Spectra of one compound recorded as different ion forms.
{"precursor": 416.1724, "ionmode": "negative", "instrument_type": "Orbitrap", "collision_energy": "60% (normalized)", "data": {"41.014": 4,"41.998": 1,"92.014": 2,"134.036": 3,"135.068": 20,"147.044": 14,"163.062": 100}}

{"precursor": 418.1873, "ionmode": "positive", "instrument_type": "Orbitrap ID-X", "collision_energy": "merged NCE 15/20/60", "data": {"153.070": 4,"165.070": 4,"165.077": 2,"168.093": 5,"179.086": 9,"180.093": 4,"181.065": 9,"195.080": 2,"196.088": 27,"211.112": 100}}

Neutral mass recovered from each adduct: 417.1797 from 416.1724 as [M-H]-, 417.1800 from 418.1873 as [M+H]+.
{"formula": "C23H23N5O3", "fragments": "from the [M-H]- precursor, 163.062 C7H7N4O-; 147.044 C7H5N3O-; 135.068 C6H7N4-; 41.014 CHN2-", "smiles": "COc1ccc(C(NC(=O)NCc2nc(-c3ccco3)n[nH]2)c2ccc(C)cc2)cc1"}
